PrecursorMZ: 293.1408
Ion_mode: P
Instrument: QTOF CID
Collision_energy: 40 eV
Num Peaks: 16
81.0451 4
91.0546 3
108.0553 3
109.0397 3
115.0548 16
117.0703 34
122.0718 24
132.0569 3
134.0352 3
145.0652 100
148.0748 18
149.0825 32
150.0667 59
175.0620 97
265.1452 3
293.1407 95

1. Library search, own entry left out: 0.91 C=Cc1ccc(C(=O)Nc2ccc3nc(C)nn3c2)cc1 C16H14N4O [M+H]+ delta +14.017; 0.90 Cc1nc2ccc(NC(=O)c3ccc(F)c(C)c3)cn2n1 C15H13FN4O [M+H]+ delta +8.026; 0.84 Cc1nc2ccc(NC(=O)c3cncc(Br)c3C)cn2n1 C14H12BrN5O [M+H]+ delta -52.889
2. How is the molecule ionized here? [M+H]+
3. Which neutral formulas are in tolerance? C11H21ClF4N2 (+2.0 ppm), C9H18ClFN8 (+2.8 ppm), C17H16N4O (+3.8 ppm), C17H24S2 (+5.4 ppm), C13H22ClFN2O2 (-6.4 ppm); 25 CHNOPSFCl formulas within 10 ppm
4. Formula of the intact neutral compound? C17H16N4O
5. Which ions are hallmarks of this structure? 91.0546 = benzyl/tropylium
6. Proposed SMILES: Cc1nc2ccc(NC(=O)c3ccc4c(c3)CCC4)cn2n1
